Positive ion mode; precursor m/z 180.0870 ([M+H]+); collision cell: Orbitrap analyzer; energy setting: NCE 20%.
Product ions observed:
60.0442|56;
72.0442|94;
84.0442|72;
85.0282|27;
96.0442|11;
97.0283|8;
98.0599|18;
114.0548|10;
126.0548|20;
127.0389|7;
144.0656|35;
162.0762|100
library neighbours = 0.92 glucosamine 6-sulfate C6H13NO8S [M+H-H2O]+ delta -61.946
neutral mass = 179.0794
formula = C6H13NO5
fragments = 162.0762 C6H12NO4+, 84.0442 C4H6NO+, 72.0442 C3H6NO+
np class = Carbohydrates; Aminosugars and aminoglycosides; Aminosugars
smiles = NC1C(O)OC(CO)C(O)C1O
name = 2-Amino-2-Deoxy-D-Glucopyranose
reported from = Escherichia coli
